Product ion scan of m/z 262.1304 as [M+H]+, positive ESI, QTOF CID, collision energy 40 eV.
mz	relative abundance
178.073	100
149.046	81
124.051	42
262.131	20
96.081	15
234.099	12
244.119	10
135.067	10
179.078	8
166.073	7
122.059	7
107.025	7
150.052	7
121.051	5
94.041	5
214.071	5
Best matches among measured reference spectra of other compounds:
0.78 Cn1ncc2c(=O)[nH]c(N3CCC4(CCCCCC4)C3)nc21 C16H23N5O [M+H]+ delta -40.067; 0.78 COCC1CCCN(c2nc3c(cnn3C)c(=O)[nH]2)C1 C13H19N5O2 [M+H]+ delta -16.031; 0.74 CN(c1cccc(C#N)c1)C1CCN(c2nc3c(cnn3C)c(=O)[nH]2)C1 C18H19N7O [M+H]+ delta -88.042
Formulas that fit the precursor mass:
C12H15N5O2 (+2.1 ppm), C10H20N3O3P (-4.2 ppm), C11H20ClN3O2 (-4.9 ppm), C7H16ClN9 (+5.4 ppm), C6H17F2N5O4 (-6.7 ppm); 11 CHNOPSFCl formulas within 10 ppm
Top-ranked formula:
C12H15N5O2
SMILES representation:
Cn1ncc2c(=O)[nH]c(N3CC(O)C4(CC4)C3)nc21
